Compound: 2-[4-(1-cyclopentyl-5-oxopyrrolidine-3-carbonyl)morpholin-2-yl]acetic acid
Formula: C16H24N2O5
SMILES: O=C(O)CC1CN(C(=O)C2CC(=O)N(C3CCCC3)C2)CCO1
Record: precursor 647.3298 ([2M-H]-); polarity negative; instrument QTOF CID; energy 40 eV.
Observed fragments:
'323.162' '100' [C16H23N2O5-], '196.098' '20' [C10H14NO3-].
Collision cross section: 248.8
